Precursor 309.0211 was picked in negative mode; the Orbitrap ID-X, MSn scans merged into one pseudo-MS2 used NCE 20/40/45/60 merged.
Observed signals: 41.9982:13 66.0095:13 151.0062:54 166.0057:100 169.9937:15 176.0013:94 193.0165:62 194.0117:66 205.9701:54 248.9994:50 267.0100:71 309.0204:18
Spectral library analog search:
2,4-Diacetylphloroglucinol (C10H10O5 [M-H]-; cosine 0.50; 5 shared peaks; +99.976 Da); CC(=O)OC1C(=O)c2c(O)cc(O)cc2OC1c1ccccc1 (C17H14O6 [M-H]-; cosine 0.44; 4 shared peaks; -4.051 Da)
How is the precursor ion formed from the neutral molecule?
[M-H]-
Formula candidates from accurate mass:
C11H13Cl2FN2O3 (-1.1 ppm), C12H11ClN4O2S (-2.4 ppm), C9H11F5O4S (-4.7 ppm); 45 CHNOPSFCl formulas within 5 ppm
Q: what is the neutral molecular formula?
C12H11ClN4O2S
Which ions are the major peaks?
267.0100 C10H8ClN4OS-; 248.9994 C10H6ClN4S-; 176.0013 C8H3ClN3-; 166.0057 C8H5ClNO-; 41.9982 CNO-
Enter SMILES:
CSc1nc(=O)c(-c2cc(Cl)ccc2NC(C)=O)n[nH]1
